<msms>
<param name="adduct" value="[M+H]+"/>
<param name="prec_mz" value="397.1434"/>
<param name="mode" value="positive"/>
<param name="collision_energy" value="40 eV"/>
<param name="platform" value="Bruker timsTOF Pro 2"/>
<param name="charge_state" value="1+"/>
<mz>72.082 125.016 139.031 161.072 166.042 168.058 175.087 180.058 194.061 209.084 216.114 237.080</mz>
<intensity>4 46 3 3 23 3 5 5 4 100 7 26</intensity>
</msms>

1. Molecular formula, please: C21H21ClN4O2
2. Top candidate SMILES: Cn1c(CN2CCN(Cc3ccc(Cl)cc3)C(=O)C2)nc2ccccc2c1=O
